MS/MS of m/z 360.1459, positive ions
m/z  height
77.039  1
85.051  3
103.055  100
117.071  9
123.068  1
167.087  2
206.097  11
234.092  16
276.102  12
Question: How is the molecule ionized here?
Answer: [M+H]+
Question: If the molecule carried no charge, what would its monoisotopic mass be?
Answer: 359.1382
Question: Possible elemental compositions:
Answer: C20H17N5O2 (+1.1 ppm), C15H25F4NS2 (+6.0 ppm), C17H21N5O2S (-8.3 ppm); 68 CHNOPSFCl formulas within 10 ppm
Question: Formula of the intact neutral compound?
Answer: C20H17N5O2
Question: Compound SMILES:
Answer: c1(NC(=O)CCc2nc(-c3ccccc3)c(-c3ccccc3)o2)nnc[nH]1
Question: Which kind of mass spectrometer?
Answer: Bruker timsTOF Pro 2
Question: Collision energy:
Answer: 40 eV
Question: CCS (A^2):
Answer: 188.9
